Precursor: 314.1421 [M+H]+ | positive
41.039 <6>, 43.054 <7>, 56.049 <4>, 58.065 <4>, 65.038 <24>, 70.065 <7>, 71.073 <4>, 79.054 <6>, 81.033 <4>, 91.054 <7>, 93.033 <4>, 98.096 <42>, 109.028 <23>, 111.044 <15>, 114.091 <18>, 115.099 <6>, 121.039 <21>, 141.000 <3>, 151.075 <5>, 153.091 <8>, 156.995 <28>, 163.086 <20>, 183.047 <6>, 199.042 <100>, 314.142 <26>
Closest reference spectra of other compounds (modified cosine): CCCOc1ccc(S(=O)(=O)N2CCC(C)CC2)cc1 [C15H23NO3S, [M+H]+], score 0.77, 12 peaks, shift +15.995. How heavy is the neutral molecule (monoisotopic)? 313.1348. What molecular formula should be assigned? C15H23NO4S. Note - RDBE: 5. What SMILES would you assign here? c1(S(=O)(=O)N2CC(C)OC(C)C2)ccc(OCCC)cc1. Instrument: Orbitrap ID-X, MSn scans merged into one pseudo-MS2. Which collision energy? merged NCE 20/30/40/60.
